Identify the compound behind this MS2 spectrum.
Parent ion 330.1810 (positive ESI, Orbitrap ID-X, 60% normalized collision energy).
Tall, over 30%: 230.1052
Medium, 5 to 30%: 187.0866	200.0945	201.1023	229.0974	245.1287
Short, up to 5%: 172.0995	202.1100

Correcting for [M+H]+, the parent compound comes out at 330.1810 - 1.0073 = 329.1737 Da.
Within 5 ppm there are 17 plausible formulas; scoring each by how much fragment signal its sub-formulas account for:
C18H23N3O3 -0.7 ppm, 100%
C13H24ClN7O +1.9 ppm, 72%
C12H24N7O2P +2.5 ppm, 75%
C11H20FN9O2 +4.0 ppm, 93%
In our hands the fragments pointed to C18H23N3O3: -0.7 ppm, RDBE 9.
Breaking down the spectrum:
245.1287 C14H17N2O2+, loss of C4H7NO
230.1052 C13H14N2O2+, loss of C5H10NO
229.0974 C13H13N2O2+, loss of C5H11NO
201.1023 C12H13N2O+, loss of C6H11NO2
200.0945 C12H12N2O+, loss of C6H12NO2
Pieces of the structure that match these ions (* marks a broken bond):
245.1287 *N1Cc2c(C)nc3c(OC)cc(OC)cc3c2C1
This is N-isopropyl-6,8-dimethoxy-4-methyl-1,3-dihydro-2H-pyrrolo[3,4-c]quinoline-2-carboxamide (C18H23N3O3): COc1cc(OC)c2nc(C)c3c(c2c1)CN(C(=O)NC(C)C)C3
Alternative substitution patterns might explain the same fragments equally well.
